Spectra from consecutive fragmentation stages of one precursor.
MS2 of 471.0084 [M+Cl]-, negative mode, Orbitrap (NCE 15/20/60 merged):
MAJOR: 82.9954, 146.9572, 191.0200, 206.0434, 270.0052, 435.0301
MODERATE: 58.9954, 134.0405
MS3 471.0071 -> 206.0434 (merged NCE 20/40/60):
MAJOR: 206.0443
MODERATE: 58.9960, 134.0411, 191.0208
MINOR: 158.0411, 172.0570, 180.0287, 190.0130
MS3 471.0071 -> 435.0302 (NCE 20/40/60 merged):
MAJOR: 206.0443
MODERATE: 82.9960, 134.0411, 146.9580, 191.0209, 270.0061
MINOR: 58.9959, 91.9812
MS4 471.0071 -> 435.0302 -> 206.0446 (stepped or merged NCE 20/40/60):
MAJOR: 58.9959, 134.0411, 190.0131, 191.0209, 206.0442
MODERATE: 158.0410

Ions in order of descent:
C19H17ClFN2O3S3- -(ClH)-> C19H16FN2O3S3-
Q: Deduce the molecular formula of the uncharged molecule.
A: C19H17FN2O3S3
Q: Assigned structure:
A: CSc1cccc(NC(=O)c2sccc2S(=O)(=O)N(C)c2ccc(F)cc2)c1
